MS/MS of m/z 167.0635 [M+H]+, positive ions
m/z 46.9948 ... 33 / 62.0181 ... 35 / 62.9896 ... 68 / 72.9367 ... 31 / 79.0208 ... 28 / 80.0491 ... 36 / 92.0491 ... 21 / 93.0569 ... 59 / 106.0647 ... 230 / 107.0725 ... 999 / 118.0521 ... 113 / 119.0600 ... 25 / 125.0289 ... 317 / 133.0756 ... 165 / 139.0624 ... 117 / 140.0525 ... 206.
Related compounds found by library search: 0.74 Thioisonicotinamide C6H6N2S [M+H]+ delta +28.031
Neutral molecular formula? C8H10N2S
Annotated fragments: 133.0756 C8H9N2+, 118.0521 C7H6N2+, 107.0725 C7H9N+, 106.0647 C7H8N+, 93.0569 C6H7N+
Elucidated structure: CCc1cc(C(=N)S)ccn1
What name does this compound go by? ethionamide
MS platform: Orbitrap ID-X
Energy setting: 60% (normalized)
